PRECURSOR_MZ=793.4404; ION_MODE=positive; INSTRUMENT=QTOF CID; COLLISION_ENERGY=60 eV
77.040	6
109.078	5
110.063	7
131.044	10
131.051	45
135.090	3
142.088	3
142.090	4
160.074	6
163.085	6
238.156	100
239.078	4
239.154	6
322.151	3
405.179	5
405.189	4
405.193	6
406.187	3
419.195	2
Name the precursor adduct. [2M+H]+
Deduce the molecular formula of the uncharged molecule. C22H28N4O3
Ion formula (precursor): C44H57N8O6+
Write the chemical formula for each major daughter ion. 131.051 C9H7O+; 110.063 C6H8NO+; 77.040 C6H5+
Marker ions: 77.040 = phenyl
Substructures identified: lactam, methoxy, secondary amine, benzene ring, furan, pyrazole
Molecular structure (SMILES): COCCN1C(=O)CC(CNCc2cc3ccccc3o2)C1c1cnn(C)c1C
